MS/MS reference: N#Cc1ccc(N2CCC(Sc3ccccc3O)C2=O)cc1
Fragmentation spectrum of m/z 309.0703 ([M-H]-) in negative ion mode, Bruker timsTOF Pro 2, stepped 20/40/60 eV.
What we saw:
(93.035,6) (96.004,3) (97.012,4) (123.999,27) (125.007,100) (309.071,2)
